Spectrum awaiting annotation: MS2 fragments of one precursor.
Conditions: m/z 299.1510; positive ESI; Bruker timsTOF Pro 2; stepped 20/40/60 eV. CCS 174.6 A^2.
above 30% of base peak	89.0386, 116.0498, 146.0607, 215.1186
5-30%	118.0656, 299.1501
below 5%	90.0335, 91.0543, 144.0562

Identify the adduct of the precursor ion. [M+H]+. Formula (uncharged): C16H18N4O2. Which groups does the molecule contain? methoxy, secondary amine, nitrile, benzene ring. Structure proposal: c1cc(C#N)cc(OC)c1CNC1(c2noc(C)n2)CCC1.
